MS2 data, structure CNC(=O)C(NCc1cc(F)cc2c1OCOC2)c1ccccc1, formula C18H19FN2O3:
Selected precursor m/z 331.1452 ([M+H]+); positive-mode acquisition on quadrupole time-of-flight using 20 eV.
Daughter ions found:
120.082/0.102
137.040/1.000
167.051/0.272
301.134/0.367
